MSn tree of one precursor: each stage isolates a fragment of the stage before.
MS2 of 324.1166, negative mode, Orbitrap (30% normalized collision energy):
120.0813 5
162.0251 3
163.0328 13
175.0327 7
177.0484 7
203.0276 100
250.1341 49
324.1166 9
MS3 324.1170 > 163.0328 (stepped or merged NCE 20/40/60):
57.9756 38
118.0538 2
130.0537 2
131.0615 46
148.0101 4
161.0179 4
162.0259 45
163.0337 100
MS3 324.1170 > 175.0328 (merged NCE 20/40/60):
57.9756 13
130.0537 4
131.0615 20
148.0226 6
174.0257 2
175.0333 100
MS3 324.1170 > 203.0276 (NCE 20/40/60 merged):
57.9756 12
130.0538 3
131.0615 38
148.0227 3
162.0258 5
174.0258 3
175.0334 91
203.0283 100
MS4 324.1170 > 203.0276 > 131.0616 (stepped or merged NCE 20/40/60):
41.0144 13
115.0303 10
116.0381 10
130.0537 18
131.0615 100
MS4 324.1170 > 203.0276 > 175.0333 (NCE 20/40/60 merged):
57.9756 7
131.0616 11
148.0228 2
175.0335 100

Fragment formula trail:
C18H18N3OS- -(C10H11NO)-> C8H7N2S-
C18H18N3OS- -(C9H11NO)-> C9H7N2S-
C18H18N3OS- -(C8H11N)-> C10H7N2OS- -(C2OS)-> C8H7N2-
C18H18N3OS- -(C8H11N)-> C10H7N2OS- -(CO)-> C9H7N2S-
Question: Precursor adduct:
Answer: [M-H]-
Question: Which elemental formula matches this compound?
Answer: C18H19N3OS
Question: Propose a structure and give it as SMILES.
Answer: c1c(C)ccc2nc(SCC(=O)Nc3ccc(C)c(C)c3)[nH]c12
